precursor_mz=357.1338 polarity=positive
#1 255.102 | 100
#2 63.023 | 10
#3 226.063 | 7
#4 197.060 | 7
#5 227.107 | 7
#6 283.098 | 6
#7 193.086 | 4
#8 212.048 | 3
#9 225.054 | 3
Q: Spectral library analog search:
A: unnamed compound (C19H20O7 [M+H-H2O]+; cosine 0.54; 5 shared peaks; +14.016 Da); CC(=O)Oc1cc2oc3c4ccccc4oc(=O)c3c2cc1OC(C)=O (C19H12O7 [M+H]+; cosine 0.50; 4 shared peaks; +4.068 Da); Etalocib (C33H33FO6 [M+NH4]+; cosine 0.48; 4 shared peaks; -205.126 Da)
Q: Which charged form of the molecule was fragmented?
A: [M+H]+
Q: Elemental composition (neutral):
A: C20H20O6
Q: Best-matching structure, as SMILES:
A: CCCc1cc2c(=O)c(-c3ccc(C(=O)OCC)o3)coc2cc1OC
Q: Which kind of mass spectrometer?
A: Orbitrap ID-X
Q: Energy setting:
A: 60% (normalized)
